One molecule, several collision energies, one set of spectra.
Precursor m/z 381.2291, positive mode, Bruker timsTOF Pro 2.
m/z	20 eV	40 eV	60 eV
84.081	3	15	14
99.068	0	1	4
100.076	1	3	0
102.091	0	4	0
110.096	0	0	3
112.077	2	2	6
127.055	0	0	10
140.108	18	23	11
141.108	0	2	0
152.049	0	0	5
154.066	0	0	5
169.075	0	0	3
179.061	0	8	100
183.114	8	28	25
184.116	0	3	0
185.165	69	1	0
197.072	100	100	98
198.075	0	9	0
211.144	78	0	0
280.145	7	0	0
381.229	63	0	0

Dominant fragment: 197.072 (C12H9N2O+) at low energy, 179.061 (C12H7N2+) at high energy.
- Ionized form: [M+H]+
- Which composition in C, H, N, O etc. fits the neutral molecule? C22H28N4O2
- SMILES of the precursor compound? c1ccc(NC(=O)N2CCC(N3CCOC(C)C3)CC2)c(-c2ccccc2)n1
- Which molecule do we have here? 4-(2-methylmorpholin-4-yl)-N-(2-phenylpyridin-3-yl)piperidine-1-carboxamide
